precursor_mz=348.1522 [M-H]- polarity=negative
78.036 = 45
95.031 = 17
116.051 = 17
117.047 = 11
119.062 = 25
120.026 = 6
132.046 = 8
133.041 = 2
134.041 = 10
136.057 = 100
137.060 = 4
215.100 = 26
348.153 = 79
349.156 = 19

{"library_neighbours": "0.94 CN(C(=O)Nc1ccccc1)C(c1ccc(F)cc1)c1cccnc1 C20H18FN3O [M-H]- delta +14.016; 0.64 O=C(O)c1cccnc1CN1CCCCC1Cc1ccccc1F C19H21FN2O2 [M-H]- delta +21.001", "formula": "C21H20FN3O", "fragments": "215.100 C13H12FN2-, 136.057 C8H7FN-, 119.062 C7H7N2-", "smiles": "Cc1ccccc1NC(=O)N(C)C(c1ccc(F)cc1)c1cccnc1", "instrument": "Bruker timsTOF Pro 2", "collision_energy": "stepped 20/40/60 eV", "ccs": "187.2"}
